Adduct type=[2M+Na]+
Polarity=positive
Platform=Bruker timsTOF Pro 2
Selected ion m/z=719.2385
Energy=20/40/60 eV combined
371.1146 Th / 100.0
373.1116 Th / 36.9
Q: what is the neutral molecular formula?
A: C18H21ClN2O3
